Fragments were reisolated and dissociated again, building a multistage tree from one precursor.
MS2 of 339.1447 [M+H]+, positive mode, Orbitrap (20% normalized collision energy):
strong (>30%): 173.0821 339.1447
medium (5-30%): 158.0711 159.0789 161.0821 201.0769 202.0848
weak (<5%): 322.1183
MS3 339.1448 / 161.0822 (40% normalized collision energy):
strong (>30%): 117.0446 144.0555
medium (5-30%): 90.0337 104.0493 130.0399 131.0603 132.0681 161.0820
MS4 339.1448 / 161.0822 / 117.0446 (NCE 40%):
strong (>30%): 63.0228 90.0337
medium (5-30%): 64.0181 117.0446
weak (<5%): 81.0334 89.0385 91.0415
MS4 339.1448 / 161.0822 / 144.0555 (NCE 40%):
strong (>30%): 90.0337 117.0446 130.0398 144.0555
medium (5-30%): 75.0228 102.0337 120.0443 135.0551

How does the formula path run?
C18H19N4O3+, minus C10H10O3 gives C8H9N4+, minus CH4N2 gives C7H5N2+
C18H19N4O3+, minus C10H10O3 gives C8H9N4+, minus H3N gives C8H6N3+
What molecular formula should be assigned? C18H18N4O3
Best-matching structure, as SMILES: c1ccc2c(c1)C(N)=NC2=NNC(=O)COc1ccccc1OCC
